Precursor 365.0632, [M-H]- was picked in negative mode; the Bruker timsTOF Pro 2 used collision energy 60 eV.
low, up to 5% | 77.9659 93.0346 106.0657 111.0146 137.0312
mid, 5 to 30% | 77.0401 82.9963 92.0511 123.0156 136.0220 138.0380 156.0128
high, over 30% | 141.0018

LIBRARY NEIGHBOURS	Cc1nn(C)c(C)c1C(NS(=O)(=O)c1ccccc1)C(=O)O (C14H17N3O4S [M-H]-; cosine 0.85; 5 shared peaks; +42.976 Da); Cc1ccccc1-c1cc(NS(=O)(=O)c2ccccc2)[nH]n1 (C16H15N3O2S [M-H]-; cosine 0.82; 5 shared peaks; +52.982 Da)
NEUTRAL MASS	366.0708
CANDIDATE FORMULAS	C16H18N2O4S2 (-0.9 ppm), C12H15FN2O10 (-1.6 ppm), C11H15F5N2O4S (+8.8 ppm); 158 CHNOPSFCl formulas within 10 ppm
FORMULA	C16H18N2O4S2
PRECURSOR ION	C16H17N2O4S2-
SMILES	O=S(=O)(c1ccccc1)N1CCN(Cc2ccsc2C(=O)O)CC1
NAME	3-{[4-(benzenesulfonyl)piperazin-1-yl]methyl}thiophene-2-carboxylic acid
